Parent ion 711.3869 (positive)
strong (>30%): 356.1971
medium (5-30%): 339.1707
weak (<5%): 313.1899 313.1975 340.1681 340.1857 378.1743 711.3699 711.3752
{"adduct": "[2M+H]+", "formula": "C20H25N3O3", "fragments": "356.1971 C20H26N3O3+, 339.1707 C20H23N2O3+", "name": "1-{2-[3-(oxan-4-yl)pyrrolidin-1-yl]-2-oxoethyl}-1H-indole-3-carboxamide", "smiles": "NC(=O)c1cn(CC(=O)N2CCC(C3CCOCC3)C2)c2ccccc12", "instrument": "Bruker timsTOF Pro 2", "collision_energy": "20 eV", "ccs": "266.8"}
